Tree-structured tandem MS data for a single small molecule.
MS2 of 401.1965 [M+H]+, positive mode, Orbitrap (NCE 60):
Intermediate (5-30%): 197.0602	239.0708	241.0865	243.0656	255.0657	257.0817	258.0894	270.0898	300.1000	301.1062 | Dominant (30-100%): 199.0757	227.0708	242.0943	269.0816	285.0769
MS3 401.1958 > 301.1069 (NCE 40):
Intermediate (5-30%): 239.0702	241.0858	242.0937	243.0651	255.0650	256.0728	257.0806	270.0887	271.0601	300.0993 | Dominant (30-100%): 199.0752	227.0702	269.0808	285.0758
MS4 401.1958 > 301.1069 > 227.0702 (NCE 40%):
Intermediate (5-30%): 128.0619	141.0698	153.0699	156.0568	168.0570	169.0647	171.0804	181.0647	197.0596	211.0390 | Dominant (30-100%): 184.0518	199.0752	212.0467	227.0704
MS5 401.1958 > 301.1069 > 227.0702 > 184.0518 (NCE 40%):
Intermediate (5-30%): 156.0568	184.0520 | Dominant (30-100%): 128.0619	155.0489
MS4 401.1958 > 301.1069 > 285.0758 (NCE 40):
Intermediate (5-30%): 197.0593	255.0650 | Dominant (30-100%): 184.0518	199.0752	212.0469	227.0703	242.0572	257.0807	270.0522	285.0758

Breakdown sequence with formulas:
C23H29O6+ -(C6H12O)-> C17H17O5+ -(CH4)-> C16H13O5+
formula: C23H28O6
smiles: COc1cc2c(c(OC)c1OC)-c1c(cc3c(c1OC)OCO3)CC(C)C(C)C2
main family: Schisandraceae
